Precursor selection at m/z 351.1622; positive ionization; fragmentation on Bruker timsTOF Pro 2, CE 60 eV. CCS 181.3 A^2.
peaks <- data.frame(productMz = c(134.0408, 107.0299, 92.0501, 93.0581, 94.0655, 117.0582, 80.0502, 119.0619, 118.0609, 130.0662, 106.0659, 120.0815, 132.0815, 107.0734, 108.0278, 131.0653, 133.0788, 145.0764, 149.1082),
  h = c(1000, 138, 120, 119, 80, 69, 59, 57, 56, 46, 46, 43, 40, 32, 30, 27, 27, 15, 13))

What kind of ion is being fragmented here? [M+H]+. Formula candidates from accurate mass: C20H19FN4O (+1.8 ppm), C12H23F5N4S (-4.1 ppm), C11H26Cl2F2N6 (-4.2 ppm), C17H23FN4OS (-7.8 ppm), C15H26O9 (-7.9 ppm); 63 CHNOPSFCl formulas within 10 ppm. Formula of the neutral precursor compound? C20H19FN4O. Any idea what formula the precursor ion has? C20H20FN4O+. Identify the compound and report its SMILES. N#Cc1cc(CNC2CC(=O)N(C3CC3)C2c2cccnc2)ccc1F.
